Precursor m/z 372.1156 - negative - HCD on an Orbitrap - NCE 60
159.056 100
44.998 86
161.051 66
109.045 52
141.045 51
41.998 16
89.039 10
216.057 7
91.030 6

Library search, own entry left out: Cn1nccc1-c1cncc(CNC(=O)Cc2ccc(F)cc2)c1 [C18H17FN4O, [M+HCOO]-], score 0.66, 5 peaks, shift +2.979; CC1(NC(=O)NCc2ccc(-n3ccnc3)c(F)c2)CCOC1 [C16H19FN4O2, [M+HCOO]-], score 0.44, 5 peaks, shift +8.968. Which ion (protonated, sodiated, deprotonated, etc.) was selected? [M+HCOO]-. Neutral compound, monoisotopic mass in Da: 327.1183. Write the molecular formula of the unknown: C18H15F2N3O. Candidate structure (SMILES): Cc1ccc(F)cc1C(=O)NCc1ccc(-n2ccnc2)c(F)c1.
